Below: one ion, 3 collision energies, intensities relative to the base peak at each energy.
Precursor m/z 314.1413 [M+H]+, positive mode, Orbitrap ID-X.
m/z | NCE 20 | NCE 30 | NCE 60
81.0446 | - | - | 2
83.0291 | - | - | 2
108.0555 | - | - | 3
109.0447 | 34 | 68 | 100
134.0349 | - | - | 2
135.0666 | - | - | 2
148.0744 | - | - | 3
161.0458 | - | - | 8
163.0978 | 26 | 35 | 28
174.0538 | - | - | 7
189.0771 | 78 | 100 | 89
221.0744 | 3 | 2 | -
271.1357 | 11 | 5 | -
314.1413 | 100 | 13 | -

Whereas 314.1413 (C16H17FN5O+) is the most intense fragment under gentle conditions, 109.0447 (C7H6F+) prevails under harsh ones.
Formula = C16H16FN5O
Name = 3-{2-ETHYL-[1,2,4]TRIAZOLO[1,5-A]PYRIDIN-8-YL}-1-[(4-FLUOROPHENYL)METHYL]UREA
Smiles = CCc1nc2c(NC(=O)NCc3ccc(F)cc3)cccn2n1
